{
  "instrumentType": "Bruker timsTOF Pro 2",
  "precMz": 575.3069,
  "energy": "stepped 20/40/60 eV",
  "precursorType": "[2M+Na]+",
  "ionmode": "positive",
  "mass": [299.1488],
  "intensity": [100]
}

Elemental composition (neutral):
C14H20N4O2
Assign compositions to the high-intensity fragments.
299.1488 C14H20N4NaO2+
